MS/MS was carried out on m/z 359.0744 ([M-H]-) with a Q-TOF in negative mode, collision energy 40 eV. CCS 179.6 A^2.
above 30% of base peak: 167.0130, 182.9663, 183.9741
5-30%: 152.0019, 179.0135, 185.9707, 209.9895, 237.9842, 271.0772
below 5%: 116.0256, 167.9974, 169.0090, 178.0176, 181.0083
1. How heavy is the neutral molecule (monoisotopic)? 360.0812
2. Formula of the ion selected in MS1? C17H16ClN4OS-
3. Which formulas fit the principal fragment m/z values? 209.9895 C8H5ClN3S-, 183.9741 C6H3ClN3S-, 152.0019 C6H3ClN3-
4. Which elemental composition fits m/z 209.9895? C8H5ClN3S-
5. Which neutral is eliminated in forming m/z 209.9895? C9H11NO
6. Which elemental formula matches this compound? C17H17ClN4OS
7. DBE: 11
8. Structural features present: amide, thioether, benzene ring, pyridine, imidazole, aryl chloride
9. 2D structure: CC(Sc1nc2cc(Cl)cnc2[nH]1)C(=O)NCCc1ccccc1
